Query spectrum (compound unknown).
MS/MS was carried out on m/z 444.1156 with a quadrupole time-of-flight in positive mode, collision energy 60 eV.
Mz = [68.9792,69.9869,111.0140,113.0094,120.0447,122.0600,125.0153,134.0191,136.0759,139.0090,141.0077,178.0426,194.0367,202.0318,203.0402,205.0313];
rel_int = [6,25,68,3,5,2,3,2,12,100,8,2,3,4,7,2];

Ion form [M+H]+; neutral M computed as 444.1156 - 1.0073 = 443.1083.
Exam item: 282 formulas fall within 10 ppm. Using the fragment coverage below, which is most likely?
C17H17ClF3N7O2 -0.3 ppm, 100%
C20H21N5O3S2 -0.6 ppm, 100%
C18H15F2N9OS -1.2 ppm, 100%
C22H22ClN3O3S +2.9 ppm, 100%
Both C22H22ClN3O3S and C20H21N5O3S2 annotate the same product ions, yet the formula is C22H22ClN3O3S (+2.9 ppm, RDBE 13).
Which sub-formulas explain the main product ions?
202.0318 C11H8NOS+, loss of C11H15ClN2O2
136.0759 C8H10NO+, loss of C14H13ClN2O2S
125.0153 C7H6Cl+, loss of C15H17N3O3S; chlorobenzyl
120.0447 C7H6NO+, loss of C15H17ClN2O2S
111.0140 C5H5NS+, loss of C17H18ClN2O3
Note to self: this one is Cc1nc(COc2ccc(Cl)cc2)sc1C(=O)N1CCN(c2ccc(O)cc2)CC1, C22H22ClN3O3S.
